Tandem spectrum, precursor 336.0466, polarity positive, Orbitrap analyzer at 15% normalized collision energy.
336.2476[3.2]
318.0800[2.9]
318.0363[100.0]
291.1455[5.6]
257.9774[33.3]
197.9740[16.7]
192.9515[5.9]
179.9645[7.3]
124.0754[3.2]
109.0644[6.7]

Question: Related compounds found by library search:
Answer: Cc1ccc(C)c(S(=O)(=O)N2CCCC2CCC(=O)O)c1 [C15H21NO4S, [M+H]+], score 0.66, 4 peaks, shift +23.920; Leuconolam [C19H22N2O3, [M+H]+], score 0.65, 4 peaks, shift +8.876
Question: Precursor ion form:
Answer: [M+H]+
Question: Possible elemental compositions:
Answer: C13H15ClFNO4S (-0.3 ppm), C15H6FN7S (+1.1 ppm), C8H16Cl2FN5O2S (+2.2 ppm), C14H5N7O4 (-2.9 ppm), C12H4F3N7O2 (+4.4 ppm); 49 CHNOPSFCl formulas within 5 ppm
Question: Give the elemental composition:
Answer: C13H15ClFNO4S
Question: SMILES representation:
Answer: O=C(O)CCC1CCCN1S(=O)(=O)c1cc(F)ccc1Cl
